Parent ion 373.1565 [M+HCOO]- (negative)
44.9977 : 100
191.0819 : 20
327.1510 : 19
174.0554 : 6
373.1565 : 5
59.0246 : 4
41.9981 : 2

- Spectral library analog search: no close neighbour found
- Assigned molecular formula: C19H21FN2O2
- Elucidated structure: CC(Cc1ccccc1F)NC(=O)NC1Cc2ccccc2C1O
- Assigned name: rac-1-[1-(2-fluorophenyl)propan-2-yl]-3-[(1R,2R)-1-hydroxy-2,3-dihydro-1H-inden-2-yl]urea
- MS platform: Orbitrap ID-X
- Which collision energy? stepped or merged NCE 15/20/60
